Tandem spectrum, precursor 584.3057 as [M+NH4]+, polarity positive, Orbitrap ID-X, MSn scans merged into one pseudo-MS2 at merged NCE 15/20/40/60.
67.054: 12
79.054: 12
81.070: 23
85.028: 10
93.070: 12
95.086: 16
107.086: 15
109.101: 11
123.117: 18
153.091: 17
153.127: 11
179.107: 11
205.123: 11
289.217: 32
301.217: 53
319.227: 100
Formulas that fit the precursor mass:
C24H49Cl2FN2O5S (-0.8 ppm), C29H42O11 (-1.5 ppm), C21H43FN2O14 (+3.6 ppm), C28H46ClF2O5P (-3.7 ppm), C27H43N4O5PS (+4.8 ppm); 196 CHNOPSFCl formulas within 5 ppm
Which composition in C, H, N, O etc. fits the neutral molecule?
C29H42O11
Write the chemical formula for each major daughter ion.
319.227 C20H31O3+; 301.217 C20H29O2+; 289.217 C19H29O2+
Best-matching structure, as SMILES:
C1=C(CCC2C(=C)CCC3C(C)(COC4OC(COC(=O)CC(=O)O)C(O)C(O)C4O)CCCC23C)C(=O)OC1
